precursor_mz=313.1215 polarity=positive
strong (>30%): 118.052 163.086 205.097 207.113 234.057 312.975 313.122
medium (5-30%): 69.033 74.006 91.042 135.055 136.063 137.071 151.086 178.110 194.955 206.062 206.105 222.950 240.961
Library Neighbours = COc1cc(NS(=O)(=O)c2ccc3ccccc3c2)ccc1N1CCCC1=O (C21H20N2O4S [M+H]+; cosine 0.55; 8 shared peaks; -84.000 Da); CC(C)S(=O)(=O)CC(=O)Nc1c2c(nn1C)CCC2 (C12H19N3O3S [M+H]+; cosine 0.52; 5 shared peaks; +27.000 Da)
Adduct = [M+H]+
Formula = C14H20N2O4S
Precursor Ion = C14H21N2O4S+
Groups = lactam; methoxy; aniline nitrogen; sulfonamide; benzene ring
Smiles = C1(=O)CCCN1c1ccc(NS(=O)(=O)C(C)C)cc1OC
Instrument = Orbitrap ID-X, MSn scans merged into one pseudo-MS2
Collision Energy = merged NCE 20/30/40/45/60
